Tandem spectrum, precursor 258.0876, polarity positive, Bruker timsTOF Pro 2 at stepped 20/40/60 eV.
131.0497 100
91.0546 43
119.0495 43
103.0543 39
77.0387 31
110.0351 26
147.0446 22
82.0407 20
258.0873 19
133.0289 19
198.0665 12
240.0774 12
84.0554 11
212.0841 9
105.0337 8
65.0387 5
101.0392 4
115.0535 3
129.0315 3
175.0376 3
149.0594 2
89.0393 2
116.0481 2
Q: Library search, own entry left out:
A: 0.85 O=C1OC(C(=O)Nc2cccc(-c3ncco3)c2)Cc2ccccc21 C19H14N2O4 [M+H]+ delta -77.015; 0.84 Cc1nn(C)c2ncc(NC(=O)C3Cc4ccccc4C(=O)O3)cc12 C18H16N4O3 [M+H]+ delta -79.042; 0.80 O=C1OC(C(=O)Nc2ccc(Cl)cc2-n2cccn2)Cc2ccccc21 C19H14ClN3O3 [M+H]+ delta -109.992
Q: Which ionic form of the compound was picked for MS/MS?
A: [M+H]+
Q: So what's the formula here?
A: C13H11N3O3
Q: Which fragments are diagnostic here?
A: 91.0546 = benzyl/tropylium, 77.0387 = phenyl
Q: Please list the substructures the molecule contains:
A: lactone; amide; benzene ring; pyrazole
Q: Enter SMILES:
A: O=C1OC(C(=O)Nc2cn[nH]c2)Cc2ccccc21
